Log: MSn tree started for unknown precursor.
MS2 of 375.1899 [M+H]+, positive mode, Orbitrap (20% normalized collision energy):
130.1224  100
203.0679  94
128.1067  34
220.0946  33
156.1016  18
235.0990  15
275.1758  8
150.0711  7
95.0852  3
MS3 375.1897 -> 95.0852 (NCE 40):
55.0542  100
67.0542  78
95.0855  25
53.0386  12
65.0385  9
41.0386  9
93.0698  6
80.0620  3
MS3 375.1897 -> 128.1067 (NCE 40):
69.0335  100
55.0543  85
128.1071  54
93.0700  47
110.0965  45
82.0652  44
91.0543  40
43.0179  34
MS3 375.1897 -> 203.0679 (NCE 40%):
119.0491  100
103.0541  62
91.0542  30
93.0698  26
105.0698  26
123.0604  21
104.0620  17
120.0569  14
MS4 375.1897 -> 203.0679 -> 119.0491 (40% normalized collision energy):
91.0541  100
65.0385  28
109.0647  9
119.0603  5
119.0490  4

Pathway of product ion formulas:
C18H26F3N2O3+ -(C11H15F3N2O3)-> C7H11+
C18H26F3N2O3+ -(C11H12F3NO2)-> C7H14NO+
C18H26F3N2O3+ -(C8H16N2O2)-> C10H10F3O+ -(C2H3F3)-> C8H7O+
formula	C18H25F3N2O3
smiles	CC(CC1CCOC1)NC(=O)NCc1ccc(COCC(F)(F)F)cc1
